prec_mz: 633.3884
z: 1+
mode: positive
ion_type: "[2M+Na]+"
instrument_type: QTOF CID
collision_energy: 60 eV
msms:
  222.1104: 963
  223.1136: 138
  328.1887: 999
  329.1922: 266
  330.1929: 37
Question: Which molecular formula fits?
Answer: C18H27NO3
Question: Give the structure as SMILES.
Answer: C#CCC1(COC(=O)CC(C)NC(=O)C2CCCC2)CCC1
